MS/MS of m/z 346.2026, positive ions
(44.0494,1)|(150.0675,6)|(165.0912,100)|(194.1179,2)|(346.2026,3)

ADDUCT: [M+H]+
CANDIDATE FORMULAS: C10H28FN7O3S (-1.5 ppm), C14H29F2NO6 (-2.8 ppm), C12H29ClFN5O3 (+3.0 ppm), C20H27NO4 (+3.8 ppm); 15 CHNOPSFCl formulas within 5 ppm
FORMULA: C20H27NO4
FRAGMENTS: 165.0912 C10H13O2+, 150.0675 C9H10O2+
CLASS: Methoxybenzenes
NAME: Bevantolol
SMILES: COc1ccc(CCNCC(O)COc2cccc(C)c2)cc1OC
INSTRUMENT: Orbitrap ID-X
COLLISION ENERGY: NCE 30%
